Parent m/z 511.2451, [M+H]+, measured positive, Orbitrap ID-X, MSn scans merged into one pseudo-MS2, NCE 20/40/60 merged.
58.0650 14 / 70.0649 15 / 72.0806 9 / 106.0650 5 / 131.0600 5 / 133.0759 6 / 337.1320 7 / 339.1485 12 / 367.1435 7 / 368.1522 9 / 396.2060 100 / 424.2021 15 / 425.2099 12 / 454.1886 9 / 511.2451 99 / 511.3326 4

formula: C29H30N6O3
fragments: 454.1886 C26H24N5O3+, 72.0806 C4H10N+, 70.0649 C4H8N+, 58.0650 C3H8N+
smiles: CN1CCN(c2ccc3nc(-c4ccc5nc(-c6cccc(OCCCC(=O)O)c6)[nH]c5c4)[nH]c3c2)CC1
